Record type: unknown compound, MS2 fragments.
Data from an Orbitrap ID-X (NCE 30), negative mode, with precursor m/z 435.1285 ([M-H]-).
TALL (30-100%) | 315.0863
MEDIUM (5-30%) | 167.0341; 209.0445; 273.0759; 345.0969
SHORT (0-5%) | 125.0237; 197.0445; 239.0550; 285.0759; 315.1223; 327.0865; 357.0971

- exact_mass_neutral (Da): 436.1369
- Which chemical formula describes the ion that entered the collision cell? C21H23O10-
- m/z 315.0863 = C17H15O6-
- Suggest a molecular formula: C21H24O10
- Natural-product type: Shikimates and Phenylpropanoids / Flavonoids / Chalcones
- Propose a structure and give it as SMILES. O=C(CCc1ccc(O)cc1)c1c(O)cc(O)c(C2OC(CO)C(O)C(O)C2O)c1O
- Compound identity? Nothofagin
